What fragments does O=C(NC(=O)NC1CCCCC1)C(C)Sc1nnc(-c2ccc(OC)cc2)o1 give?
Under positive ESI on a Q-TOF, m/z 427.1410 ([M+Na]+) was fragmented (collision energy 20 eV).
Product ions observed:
dominant (over 30%): [328.0364; 427.1412]
intermediate (5 to 30%): [285.0307; 302.0587; 330.0338]
minor (up to 5%): [294.0906]
Ion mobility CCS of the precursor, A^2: 211.9
